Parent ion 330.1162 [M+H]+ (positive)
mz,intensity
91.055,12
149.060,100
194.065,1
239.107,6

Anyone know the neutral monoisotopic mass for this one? 329.1086. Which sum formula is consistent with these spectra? C18H19NO3S. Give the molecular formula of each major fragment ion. 149.060 C9H9O2+, 91.055 C7H7+. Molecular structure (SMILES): O=C(CSCc1ccccc1)NCc1ccc2c(c1)OCCO2. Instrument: Bruker timsTOF Pro 2. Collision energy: 20 eV. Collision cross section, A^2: 175.6.
